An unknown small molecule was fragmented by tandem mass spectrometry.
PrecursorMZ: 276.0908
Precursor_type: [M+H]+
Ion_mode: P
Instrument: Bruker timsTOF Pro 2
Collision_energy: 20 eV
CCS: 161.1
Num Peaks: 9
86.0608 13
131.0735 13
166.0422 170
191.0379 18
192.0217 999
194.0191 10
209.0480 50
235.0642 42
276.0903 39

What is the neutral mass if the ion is [M+H]+? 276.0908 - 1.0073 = 275.0835 Da.
Accurate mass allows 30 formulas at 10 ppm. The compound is C14H14ClN3O (+3.6 ppm, 9 rings plus double bonds).
The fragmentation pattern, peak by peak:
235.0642 C12H12ClN2O+, loss of C2H3N
209.0480 C10H10ClN2O+, loss of C4H5N
192.0217 C10H7ClNO+, loss of C4H8N2
166.0422 C9H9ClN+, loss of C5H6N2O
Annotated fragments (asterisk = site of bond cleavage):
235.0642 *C(C)NC(=O)c1c(Cl)c2ccccc2n1C
209.0480 *NC(=O)c1c(Cl)c2ccccc2n1C
192.0217 *C(=O)c1c(Cl)c2ccccc2n1C
166.0422 *c1c(Cl)c2ccccc2n1C
Structure: CC(CC#N)NC(=O)c1c(Cl)c2ccccc2n1C (C14H14ClN3O).
